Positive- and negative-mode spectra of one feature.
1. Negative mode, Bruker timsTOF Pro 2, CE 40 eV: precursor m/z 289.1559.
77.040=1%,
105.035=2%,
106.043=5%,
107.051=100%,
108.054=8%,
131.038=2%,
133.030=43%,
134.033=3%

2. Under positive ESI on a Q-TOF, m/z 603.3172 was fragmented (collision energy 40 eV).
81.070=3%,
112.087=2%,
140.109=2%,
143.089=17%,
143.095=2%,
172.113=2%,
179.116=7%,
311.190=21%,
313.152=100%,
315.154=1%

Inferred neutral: 290.1632 from 289.1559 as [M-H]-; 290.1640 from 603.3172 as [2M+Na]+
FORMULA: C16H22N2O3
FRAGMENTS: from the [M-H]- precursor, 133.030 C8H5O2-, 107.051 C7H7O-, 106.043 C7H6O-
SMILES: CC(CCN1CCCC1=O)NC(=O)Cc1ccccc1O
